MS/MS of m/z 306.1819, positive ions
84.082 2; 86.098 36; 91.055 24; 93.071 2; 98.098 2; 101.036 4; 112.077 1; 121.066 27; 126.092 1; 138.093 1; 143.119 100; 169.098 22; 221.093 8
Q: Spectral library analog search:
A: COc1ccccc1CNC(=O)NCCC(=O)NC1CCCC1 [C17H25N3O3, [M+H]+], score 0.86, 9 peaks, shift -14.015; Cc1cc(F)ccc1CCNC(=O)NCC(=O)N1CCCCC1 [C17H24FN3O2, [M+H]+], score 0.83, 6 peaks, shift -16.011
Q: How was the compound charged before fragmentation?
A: [M+H]+
Q: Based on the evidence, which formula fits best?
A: C16H23N3O3
Q: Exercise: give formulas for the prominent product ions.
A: 221.093 C11H13N2O3+; 169.098 C8H13N2O2+; 143.119 C7H15N2O+; 121.066 C8H9O+; 101.036 C3H5N2O2+; 91.055 C7H7+; 86.098 C5H12N+
Q: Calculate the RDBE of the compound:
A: 7
Q: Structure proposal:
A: COc1ccccc1CNC(=O)NCC(=O)N1CCCCC1
Q: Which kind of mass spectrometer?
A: Bruker timsTOF Pro 2
Q: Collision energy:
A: 20/40/60 eV combined
